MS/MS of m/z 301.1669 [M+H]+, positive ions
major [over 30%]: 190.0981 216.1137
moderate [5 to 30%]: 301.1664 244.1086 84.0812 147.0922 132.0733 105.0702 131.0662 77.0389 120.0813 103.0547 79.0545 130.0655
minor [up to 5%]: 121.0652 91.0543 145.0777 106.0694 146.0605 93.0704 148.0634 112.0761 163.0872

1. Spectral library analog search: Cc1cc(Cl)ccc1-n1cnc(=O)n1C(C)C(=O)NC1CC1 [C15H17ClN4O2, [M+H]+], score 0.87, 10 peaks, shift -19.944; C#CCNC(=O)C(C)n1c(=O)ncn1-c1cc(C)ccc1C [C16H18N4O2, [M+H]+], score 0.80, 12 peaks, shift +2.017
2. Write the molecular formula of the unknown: C16H20N4O2
3. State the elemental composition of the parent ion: C16H21N4O2+
4. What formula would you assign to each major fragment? 244.1086 C13H14N3O2+, 216.1137 C12H14N3O+, 190.0981 C10H12N3O+, 105.0702 C8H9+, 103.0547 C8H7+, 91.0543 C7H7+, 84.0812 C5H10N+, 77.0389 C6H5+
5. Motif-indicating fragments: 77.0389 = phenyl
6. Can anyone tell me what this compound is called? N-cyclopropyl-2-[2-(2,5-dimethylphenyl)-5-oxo-2,5-dihydro-1H-1,2,4-triazol-1-yl]propanamide
7. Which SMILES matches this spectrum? Cc1ccc(C)c(-n2cnc(=O)n2C(C)C(=O)NC2CC2)c1
8. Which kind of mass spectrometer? Bruker timsTOF Pro 2
9. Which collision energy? 20/40/60 eV combined
10. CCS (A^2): 177.1
